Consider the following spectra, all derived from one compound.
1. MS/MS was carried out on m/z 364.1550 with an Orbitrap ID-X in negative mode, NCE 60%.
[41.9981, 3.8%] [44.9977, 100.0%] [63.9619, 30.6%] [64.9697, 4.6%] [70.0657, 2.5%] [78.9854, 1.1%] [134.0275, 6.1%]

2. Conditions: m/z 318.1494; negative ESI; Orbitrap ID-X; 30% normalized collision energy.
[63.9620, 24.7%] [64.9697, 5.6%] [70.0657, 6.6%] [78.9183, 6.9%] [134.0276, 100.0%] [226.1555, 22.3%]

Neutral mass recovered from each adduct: 319.1568 from 364.1550 as [M+HCOO]-, 319.1567 from 318.1494 as [M-H]-.
Q: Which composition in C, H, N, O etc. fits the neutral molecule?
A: C13H25N3O4S
Q: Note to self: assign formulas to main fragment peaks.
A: from the [M+HCOO]- precursor, 134.0275 C4H8NO2S-, 64.9697 HO2S-, 63.9619 O2S-, 41.9981 CNO-
Q: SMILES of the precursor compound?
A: CC1(C)COCCN1CCNC(=O)N1CCS(=O)(=O)CC1
